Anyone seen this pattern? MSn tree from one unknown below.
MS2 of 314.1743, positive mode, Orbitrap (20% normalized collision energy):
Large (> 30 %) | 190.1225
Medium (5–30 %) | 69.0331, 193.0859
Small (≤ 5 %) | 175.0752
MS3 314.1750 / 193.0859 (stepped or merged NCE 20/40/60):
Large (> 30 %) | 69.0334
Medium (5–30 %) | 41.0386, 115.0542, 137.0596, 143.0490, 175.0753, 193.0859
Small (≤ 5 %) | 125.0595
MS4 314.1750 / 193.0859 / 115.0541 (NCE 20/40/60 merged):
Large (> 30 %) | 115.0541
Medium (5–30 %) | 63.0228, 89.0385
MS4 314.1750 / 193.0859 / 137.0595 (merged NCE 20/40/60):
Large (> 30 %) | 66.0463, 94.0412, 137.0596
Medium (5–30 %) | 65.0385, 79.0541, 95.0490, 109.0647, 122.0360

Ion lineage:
C19H24NO3+, minus C8H11N gives C11H13O3+, minus C2H6O3 gives C9H7+
C19H24NO3+, minus C8H11N gives C11H13O3+, minus C3H4O gives C8H9O2+
Which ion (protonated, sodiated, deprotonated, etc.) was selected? [M+H]+
Best-fit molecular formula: C19H23NO3
Deduced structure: COc1ccccc1OCCCC(=O)Nc1ccc(C)c(C)c1
